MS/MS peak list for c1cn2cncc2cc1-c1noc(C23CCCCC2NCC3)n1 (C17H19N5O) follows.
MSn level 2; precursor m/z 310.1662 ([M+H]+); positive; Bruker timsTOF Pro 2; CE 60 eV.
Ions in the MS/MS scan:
s [over 30%]:
124.1129, 95.0864
m [5 to 30%]:
82.0653, 122.0971, 67.0548, 81.0701, 79.0544, 96.0817
CCS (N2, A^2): 181.8
